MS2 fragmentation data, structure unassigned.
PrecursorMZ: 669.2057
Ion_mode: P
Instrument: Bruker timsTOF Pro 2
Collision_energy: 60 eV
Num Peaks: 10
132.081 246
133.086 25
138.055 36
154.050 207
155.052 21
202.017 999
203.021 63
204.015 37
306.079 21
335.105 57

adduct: [2M+H]+
neutral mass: 334.0987
precursor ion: C32H37N4O8S2+
fragments: 202.017 C7H8NO4S+; 138.055 C7H8NO2+; 132.081 C9H10N+
formula: C16H18N2O4S
rdbe: 9
name: 1-ethyl-4-(1,2,3,4-tetrahydroisoquinoline-2-sulfonyl)-1H-pyrrole-2-carboxylic acid
smiles: CCn1cc(S(=O)(=O)N2CCc3ccccc3C2)cc1C(=O)O
